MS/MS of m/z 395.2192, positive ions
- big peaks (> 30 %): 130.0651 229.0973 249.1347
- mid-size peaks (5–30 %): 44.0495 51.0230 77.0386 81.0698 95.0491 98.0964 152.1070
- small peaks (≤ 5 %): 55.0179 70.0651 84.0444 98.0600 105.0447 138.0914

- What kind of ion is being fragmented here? [M+H]+
- Formulas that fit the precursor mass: C12H28FN10O2P (+0.2 ppm), C21H26N6O2 (+0.5 ppm), C15H31ClF4N4O (-0.8 ppm), C13H27F5N6O2 (+0.9 ppm), C18H32F6S (-2.5 ppm); 35 CHNOPSFCl formulas within 5 ppm
- So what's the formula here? C21H26N6O2
- Peak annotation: 249.1347 C12H17N4O2+, 229.0973 C13H13N2O2+, 152.1070 C9H14NO+, 130.0651 C9H8N+, 98.0964 C6H12N+, 95.0491 C6H7O+, 77.0386 C6H5+, 51.0230 C4H3+
- Marker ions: 77.0386 = phenyl
- What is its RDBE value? 12
- Annotated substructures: amide; benzene ring; piperidine
- Write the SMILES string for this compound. O=C(CCC(=O)N1CCC(c2ccccc2)=N1)N1CCCC(Cn2ccnn2)C1
- Instrument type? Orbitrap ID-X, MSn scans merged into one pseudo-MS2
- CE: stepped or merged NCE 15/20/40/60
